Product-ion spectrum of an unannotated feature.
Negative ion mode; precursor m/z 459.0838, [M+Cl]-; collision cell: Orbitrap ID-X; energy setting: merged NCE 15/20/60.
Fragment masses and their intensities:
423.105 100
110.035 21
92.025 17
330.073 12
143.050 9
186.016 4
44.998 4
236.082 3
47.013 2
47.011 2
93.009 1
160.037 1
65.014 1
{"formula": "C22H15F3N4O2", "smiles": "Nc1nccc(Oc2ccc3c(C(=O)Nc4cccc(C(F)(F)F)c4)cccc3c2)n1"}
